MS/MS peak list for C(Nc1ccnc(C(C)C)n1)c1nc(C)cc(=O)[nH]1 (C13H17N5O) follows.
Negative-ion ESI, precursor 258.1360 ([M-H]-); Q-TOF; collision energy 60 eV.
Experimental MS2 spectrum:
+++ above 30% of base peak	109.041 [C5H5N2O-], 136.088 [C7H10N3-], 225.079
++ 5-30%	92.025 [C4H2N3-], 105.033, 120.058, 122.045, 130.041, 132.045, 145.053, 147.045, 160.051, 175.096, 185.082, 241.107 [C13H13N4O-], 242.101 [C12H12N5O-]
